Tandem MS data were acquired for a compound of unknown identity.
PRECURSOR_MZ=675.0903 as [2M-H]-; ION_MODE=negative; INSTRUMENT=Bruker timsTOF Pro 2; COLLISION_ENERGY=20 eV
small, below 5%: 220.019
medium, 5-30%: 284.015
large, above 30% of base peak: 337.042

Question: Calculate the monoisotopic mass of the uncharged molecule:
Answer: 338.0485
Question: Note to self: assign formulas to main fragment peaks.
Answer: 284.015 C10H7FN3O4S-
Question: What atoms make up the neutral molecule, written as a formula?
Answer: C13H11FN4O4S
Question: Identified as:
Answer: 4-{[1-(2-cyanoethyl)-1H-pyrazol-3-yl]sulfamoyl}-3-fluorobenzoic acid
Question: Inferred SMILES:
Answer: C(C#N)Cn1ccc(NS(=O)(=O)c2ccc(C(=O)O)cc2F)n1
